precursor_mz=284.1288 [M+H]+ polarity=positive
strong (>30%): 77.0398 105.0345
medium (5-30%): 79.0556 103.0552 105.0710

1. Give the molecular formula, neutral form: C17H17NO3
2. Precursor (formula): C17H18NO3+
3. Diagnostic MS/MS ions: 105.0345 = benzoyl; 77.0398 = phenyl
4. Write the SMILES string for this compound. O=C(O)CN(CCc1ccccc1)C(=O)c1ccccc1
5. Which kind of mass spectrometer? Bruker timsTOF Pro 2
6. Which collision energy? 60 eV
7. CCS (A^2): 162.1
